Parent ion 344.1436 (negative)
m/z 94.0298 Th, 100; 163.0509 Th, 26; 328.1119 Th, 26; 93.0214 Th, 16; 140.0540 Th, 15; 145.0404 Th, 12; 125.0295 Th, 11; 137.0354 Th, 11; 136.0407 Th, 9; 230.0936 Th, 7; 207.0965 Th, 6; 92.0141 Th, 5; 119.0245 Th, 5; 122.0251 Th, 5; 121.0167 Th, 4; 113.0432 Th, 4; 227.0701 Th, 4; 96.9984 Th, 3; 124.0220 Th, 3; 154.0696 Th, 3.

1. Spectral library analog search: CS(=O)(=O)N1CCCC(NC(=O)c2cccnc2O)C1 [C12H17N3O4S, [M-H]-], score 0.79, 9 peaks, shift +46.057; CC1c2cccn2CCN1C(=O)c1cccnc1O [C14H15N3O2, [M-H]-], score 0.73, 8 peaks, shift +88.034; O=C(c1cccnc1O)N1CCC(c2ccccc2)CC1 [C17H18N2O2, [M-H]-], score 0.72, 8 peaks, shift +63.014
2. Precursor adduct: [M-H]-
3. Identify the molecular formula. C18H23N3O2S
4. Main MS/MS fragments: 328.1119 C17H18N3O2S-, 163.0509 C8H7N2O2-, 94.0298 C5H4NO-
5. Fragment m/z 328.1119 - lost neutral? CH4
6. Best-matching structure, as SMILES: CC(C)(C)c1csc(C2CCN(C(=O)c3cccnc3O)CC2)n1
7. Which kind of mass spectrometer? Bruker timsTOF Pro 2
8. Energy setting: 60 eV
9. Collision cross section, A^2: 195.8
